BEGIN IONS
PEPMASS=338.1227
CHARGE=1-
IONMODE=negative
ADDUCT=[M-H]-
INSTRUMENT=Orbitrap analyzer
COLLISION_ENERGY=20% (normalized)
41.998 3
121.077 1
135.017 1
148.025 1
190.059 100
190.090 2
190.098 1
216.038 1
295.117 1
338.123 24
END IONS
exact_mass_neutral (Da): 339.1307. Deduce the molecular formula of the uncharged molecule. C15H16F3N5O. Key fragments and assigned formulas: 190.059 C7H7F3N3-; 41.998 CNO-. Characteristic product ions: 41.998 = cyanate. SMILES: Cc1cc(NC(=O)N2CCn3nc(C(F)(F)F)cc3C2)cc(C)n1.
